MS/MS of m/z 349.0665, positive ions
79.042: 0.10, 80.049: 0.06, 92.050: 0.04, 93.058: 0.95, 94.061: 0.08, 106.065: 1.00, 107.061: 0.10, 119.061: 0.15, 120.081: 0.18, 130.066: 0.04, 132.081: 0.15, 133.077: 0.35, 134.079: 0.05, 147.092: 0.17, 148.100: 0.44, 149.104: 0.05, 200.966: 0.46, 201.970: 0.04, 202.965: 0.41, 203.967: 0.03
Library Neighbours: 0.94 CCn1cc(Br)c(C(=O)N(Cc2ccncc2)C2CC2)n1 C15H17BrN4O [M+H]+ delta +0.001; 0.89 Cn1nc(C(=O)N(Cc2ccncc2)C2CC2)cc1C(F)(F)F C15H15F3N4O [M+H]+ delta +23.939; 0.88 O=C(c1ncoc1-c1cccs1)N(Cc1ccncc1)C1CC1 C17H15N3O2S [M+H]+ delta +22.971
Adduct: [M+H]+
Formula: C15H17BrN4O
Fragments: 200.966 C6H6BrN2O+, 148.100 C9H12N2+, 147.092 C9H11N2+, 133.077 C8H9N2+, 93.058 C6H7N+
Name: 4-bromo-N-cyclopropyl-1,5-dimethyl-N-[(pyridin-4-yl)methyl]-1H-pyrazole-3-carboxamide
Smiles: Cc1c(Br)c(C(=O)N(Cc2ccncc2)C2CC2)nn1C
Instrument: Bruker timsTOF Pro 2
Collision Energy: 40 eV
Ccs: 176.1
